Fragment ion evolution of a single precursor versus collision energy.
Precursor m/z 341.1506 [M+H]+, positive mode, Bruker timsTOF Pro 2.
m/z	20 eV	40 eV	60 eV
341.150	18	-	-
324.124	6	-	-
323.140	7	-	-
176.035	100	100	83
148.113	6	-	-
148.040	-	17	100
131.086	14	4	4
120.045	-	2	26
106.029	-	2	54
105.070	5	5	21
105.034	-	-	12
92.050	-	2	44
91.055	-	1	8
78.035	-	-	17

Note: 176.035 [C9H6NO3+] is the top peak at low CE, replaced by 148.040 [C8H6NO2+] once the energy is high.
Label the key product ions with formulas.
176.035 C9H6NO3+; 148.040 C8H6NO2+; 131.086 C10H11+; 120.045 C7H6NO+; 106.029 C6H4NO+; 105.070 C8H9+; 105.034 C7H5O+; 92.050 C6H6N+
What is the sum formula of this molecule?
C19H20N2O4
Structure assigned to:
N-[1-hydroxy-3-(2-methylphenyl)propan-2-yl]-3-oxo-3,4-dihydro-2H-1,4-benzoxazine-7-carboxamide
What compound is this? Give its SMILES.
Cc1ccccc1CC(CO)NC(=O)c1ccc2c(c1)OCC(=O)N2
